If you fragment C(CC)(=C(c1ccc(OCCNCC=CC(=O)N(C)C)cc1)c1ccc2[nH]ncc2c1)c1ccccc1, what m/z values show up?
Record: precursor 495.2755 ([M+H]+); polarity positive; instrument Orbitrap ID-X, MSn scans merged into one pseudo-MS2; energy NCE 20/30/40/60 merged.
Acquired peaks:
247.1229 100
169.0760 65
115.0541 63
129.0698 62
110.0599 59
112.0755 55
128.0619 53
84.0806 25
